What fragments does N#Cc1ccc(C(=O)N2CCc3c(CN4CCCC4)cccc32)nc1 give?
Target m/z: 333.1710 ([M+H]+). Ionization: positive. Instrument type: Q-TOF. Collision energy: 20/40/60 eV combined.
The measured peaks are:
tall, > 30 %: 103.0296; 262.0980; 333.1716
medium, 5–30 %: 76.0187; 115.0546; 121.0401; 130.0655; 131.0244; 131.0730; 244.0874
short, ≤ 5 %: 117.0574; 158.0605
CCS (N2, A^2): 191.3
